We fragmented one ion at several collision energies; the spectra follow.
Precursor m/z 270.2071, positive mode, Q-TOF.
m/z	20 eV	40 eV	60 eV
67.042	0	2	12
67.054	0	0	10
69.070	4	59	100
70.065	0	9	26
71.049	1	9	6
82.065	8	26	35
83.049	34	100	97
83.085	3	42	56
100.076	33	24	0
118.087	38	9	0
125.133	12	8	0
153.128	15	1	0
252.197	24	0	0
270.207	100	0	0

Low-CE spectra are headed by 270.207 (C15H28NO3+); high-CE spectra are headed by 69.070 (C5H9+).
What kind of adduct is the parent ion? [M+H]+. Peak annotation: 252.197 C15H26NO2+; 153.128 C10H17O+; 125.133 C9H17+; 118.087 C5H12NO2+; 100.076 C5H10NO+; 83.085 C6H11+; 83.049 C5H7O+; 82.065 C5H8N+. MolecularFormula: C15H27NO3. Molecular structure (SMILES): CC1(C)CCCC(CC(=O)NCC2(O)CCOC2)C1. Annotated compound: 2-(3,3-dimethylcyclohexyl)-N-[(3-hydroxyoxolan-3-yl)methyl]acetamide.
